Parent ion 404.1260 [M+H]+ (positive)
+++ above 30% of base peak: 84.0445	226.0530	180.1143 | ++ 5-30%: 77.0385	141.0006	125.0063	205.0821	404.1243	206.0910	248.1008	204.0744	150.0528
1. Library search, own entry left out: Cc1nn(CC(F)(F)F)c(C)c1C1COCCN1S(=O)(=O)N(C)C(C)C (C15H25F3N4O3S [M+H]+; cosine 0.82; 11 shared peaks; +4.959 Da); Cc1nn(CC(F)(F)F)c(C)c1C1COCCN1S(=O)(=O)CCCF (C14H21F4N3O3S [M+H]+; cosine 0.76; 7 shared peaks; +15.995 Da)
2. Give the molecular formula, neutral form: C17H20F3N3O3S
3. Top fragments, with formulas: 226.0530 C10H12NO3S+; 206.0910 C8H11F3N3+; 141.0006 C6H5O2S+; 84.0445 C4H6NO+; 77.0385 C6H5+
4. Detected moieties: sulfonamide, benzene ring, morpholine, pyrazole, trifluoromethyl
5. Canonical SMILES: C1COCC(c2c(C)nn(CC(F)(F)F)c2C)N1S(=O)(=O)c1ccccc1
6. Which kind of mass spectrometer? Bruker timsTOF Pro 2
7. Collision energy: 40 eV
8. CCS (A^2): 184.1
